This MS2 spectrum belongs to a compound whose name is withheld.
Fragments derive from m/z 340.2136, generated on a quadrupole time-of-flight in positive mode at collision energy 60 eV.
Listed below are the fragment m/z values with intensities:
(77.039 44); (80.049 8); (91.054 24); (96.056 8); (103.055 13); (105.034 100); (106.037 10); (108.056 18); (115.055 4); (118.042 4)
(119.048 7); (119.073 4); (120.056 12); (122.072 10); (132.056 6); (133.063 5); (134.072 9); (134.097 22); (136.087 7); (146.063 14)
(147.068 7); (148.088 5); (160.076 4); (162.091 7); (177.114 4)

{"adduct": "[M+H]+", "formula": "C19H25N5O", "smiles": "CN(C)Cc1ccc(C(=O)N2CCCN(c3cccnn3)CC2)cc1"}
